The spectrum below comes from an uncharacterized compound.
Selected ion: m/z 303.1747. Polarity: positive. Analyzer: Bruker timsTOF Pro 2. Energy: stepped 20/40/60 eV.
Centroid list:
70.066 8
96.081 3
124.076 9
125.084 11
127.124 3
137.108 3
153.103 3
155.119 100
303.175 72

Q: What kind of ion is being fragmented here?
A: [M+H]+
Q: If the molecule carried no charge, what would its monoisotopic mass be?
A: 302.1664
Q: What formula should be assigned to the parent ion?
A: C14H27N2O3S+
Q: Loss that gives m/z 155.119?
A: C6H12O2S
Q: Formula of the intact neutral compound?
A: C14H26N2O3S
Q: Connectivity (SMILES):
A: CC(C)(C)CCS(=O)(=O)N(C)C1CCN(CC=C)C1=O
